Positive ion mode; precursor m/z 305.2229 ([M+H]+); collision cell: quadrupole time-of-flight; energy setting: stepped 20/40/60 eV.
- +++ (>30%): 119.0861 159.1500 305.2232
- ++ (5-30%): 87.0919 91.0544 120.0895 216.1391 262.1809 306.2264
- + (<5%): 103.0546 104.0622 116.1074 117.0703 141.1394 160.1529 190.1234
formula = C18H28N2O2
fragments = 262.1809 C16H24NO2+; 216.1391 C14H18NO+; 159.1500 C8H19N2O+; 119.0861 C9H11+; 117.0703 C9H9+; 116.1074 C6H14NO+; 91.0544 C7H7+; 87.0919 C4H11N2+
diagnostic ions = 91.0544 = benzyl/tropylium
smiles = CCC(CO)N1CCN(C(=O)Cc2cc(C)ccc2C)CC1
